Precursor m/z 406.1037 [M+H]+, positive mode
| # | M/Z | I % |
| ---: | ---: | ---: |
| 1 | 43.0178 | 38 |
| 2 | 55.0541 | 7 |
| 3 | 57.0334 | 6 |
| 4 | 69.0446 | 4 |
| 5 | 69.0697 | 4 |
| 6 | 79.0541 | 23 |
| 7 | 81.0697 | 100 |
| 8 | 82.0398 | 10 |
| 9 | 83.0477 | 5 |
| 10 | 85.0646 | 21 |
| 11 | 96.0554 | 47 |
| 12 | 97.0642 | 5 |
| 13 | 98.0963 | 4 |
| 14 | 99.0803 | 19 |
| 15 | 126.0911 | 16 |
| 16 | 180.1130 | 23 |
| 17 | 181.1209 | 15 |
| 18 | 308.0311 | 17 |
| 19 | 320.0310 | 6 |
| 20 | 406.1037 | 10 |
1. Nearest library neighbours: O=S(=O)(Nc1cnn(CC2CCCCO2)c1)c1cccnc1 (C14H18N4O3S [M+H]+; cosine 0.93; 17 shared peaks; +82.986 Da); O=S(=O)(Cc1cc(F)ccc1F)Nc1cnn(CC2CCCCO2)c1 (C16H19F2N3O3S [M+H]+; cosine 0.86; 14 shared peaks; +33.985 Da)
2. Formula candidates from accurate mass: C16H18F3N3O4S (-1.5 ppm), C17H22F2NO4PS (-2.7 ppm), C13H19F4N3O5S (-4.3 ppm); 95 CHNOPSFCl formulas within 5 ppm
3. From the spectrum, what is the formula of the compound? C16H18F3N3O4S
4. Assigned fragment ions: 308.0311 C10H9F3N3O3S+, 180.1130 C9H14N3O+, 99.0803 C6H11O+, 96.0554 C4H6N3+, 85.0646 C5H9O+, 81.0697 C6H9+, 79.0541 C6H7+, 43.0178 C2H3O+
5. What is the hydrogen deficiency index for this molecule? 8
6. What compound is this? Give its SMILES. O=S(=O)(Nc1cnn(CC2CCCCO2)c1)c1ccc(OC(F)(F)F)cc1
7. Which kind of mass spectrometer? Orbitrap ID-X
8. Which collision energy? NCE 45%
